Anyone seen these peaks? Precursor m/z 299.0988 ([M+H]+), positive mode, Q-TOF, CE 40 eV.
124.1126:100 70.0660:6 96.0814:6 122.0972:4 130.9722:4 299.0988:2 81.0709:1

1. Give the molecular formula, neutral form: C14H19ClN2OS
2. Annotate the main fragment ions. 130.9722 C5H4ClS+; 124.1126 C8H14N+; 122.0972 C8H12N+; 96.0814 C6H10N+; 70.0660 C4H8N+
3. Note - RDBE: 6
4. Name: 2-(5-chlorothiophen-2-yl)-N-(octahydroindolizin-7-yl)acetamide
5. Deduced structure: C1C(NC(=O)Cc2ccc(Cl)s2)CCN2CCCC12
